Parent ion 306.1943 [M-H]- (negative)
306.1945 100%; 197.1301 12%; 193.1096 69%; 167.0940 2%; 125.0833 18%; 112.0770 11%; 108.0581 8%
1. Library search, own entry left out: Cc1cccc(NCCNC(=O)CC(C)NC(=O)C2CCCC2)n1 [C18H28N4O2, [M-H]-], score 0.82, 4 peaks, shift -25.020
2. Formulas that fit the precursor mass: C12H26FN5O3 (-1.3 ppm), C15H25N5O2 (+2.4 ppm), C10H26ClN9 (+5.2 ppm), C14H29NO6 (+6.8 ppm); 9 CHNOPSFCl formulas within 10 ppm
3. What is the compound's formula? C15H25N5O2
4. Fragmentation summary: 197.1301 C10H17N2O2-; 193.1096 C9H13N4O-; 125.0833 C5H9N4-; 112.0770 C6H10NO-; 108.0581 C5H6N3-
5. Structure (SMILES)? CCC(NC(=O)CC(C)NC(=O)C1CCCC1)c1nnc[nH]1
6. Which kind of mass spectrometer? Bruker timsTOF Pro 2
7. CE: 20 eV
8. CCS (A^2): 173.9
